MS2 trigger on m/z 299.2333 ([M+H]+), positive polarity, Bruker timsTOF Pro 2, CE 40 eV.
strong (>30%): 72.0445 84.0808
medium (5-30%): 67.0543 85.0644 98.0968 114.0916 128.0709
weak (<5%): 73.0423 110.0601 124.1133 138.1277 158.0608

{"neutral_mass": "298.2256", "precursor_ion": "C16H31N2O3+", "fragments": "128.0709 C6H10NO2+, 124.1133 C8H14N+, 114.0916 C6H12NO+, 98.0968 C6H12N+, 85.0644 C5H9O+, 84.0808 C5H10N+, 72.0445 C3H6NO+, 67.0543 C5H7+", "diagnostic_ions": "84.0808 = tetrahydropyridinium (piperidine type)", "formula": "C16H30N2O3", "rdbe": "3", "groups": "urea, piperidine", "smiles": "CCN(C(=O)N1CCC(OC2CCOCC2)CC1)C(C)C", "name": "N-ethyl-4-(oxan-4-yloxy)-N-(propan-2-yl)piperidine-1-carboxamide"}
